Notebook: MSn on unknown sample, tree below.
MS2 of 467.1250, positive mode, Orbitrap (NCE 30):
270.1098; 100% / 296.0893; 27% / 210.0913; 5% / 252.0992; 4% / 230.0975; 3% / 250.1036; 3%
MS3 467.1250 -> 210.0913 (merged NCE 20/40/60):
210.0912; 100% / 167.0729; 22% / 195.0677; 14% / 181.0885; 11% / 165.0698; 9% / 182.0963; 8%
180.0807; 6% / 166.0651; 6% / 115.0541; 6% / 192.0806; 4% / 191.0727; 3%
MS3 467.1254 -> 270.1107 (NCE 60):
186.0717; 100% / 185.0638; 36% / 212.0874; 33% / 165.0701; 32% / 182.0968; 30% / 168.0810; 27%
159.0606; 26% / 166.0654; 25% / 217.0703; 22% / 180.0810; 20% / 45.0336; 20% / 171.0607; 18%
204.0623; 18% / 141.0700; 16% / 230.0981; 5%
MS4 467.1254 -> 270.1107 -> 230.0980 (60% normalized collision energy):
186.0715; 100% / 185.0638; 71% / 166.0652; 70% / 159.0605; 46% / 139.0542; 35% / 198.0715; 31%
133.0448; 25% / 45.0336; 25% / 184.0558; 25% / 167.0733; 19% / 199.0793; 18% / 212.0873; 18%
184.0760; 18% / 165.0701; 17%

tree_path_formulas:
C22H22F3N2O4S+ -(C8H10F3NO3S)-> C14H12NO+
C22H22F3N2O4S+ -(C8H7NO3S)-> C14H15F3NO+ -(F2H2)-> C14H13FNO+
Question: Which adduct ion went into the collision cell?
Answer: [M+H]+
Question: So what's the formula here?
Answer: C22H21F3N2O4S
Question: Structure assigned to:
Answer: Esaxerenone
Question: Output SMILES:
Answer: Cc1c(C(=O)Nc2ccc(S(C)(=O)=O)cc2)cn(CCO)c1-c1ccccc1C(F)(F)F
